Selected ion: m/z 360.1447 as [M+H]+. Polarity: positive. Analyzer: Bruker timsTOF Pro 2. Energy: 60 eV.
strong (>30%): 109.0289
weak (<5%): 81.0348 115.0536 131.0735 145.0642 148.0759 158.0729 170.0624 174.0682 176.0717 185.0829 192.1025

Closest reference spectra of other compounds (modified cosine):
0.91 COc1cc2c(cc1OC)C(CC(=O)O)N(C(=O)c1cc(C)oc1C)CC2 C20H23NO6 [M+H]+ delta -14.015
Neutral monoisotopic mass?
359.1369
Empirical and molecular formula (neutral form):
C19H21NO6
Structure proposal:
COc1cc2c(cc1OC)C(CC(=O)O)N(C(=O)c1ccoc1C)CC2
